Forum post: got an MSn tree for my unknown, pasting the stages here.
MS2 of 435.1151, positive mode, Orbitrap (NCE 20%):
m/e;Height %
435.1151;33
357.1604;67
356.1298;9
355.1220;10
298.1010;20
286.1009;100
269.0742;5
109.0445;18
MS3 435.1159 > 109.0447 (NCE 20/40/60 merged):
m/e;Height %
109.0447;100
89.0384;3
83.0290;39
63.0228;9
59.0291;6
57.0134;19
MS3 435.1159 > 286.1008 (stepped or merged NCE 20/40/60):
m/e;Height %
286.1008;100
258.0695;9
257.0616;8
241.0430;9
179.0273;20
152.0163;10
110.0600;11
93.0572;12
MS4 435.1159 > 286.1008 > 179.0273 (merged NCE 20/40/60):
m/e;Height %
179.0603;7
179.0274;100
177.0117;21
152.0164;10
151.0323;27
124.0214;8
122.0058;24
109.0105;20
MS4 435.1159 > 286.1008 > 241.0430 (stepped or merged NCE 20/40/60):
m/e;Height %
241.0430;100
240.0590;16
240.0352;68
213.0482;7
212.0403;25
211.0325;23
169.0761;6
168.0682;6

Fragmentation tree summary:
C19H23N4O4S2+ -(C4H7NO3S)-> C15H16N3OS+ -(C2H7N)-> C13H9N2OS+
1. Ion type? [M+H]+
2. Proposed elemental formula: C19H22N4O4S2
3. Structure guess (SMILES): CCOc1cccc2sc(N(Cc3ccccn3)C(=O)CN(C)S(C)(=O)=O)nc12
